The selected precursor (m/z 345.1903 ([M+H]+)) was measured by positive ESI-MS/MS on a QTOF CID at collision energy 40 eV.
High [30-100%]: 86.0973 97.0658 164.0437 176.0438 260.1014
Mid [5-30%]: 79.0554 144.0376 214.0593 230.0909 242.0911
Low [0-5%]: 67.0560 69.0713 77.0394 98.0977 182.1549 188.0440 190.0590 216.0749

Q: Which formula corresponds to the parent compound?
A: C16H23F3N4O
Q: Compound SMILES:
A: FC(F)(F)c1ccnc(NCC2(N3CCCCC3)CCOCC2)n1
